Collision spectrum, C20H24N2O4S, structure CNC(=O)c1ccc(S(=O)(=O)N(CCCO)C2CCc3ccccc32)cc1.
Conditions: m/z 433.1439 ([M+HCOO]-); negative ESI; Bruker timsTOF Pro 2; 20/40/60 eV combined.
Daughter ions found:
S [> 30 %]: [198.023 [C8H8NO3S-] 271.076 323.176 387.138 [C20H23N2O4S-]]
M [5–30 %]: [134.061 [C8H8NO-] 150.057]
W [≤ 5 %]: [78.043 149.072 150.051 175.088 199.021 293.175]
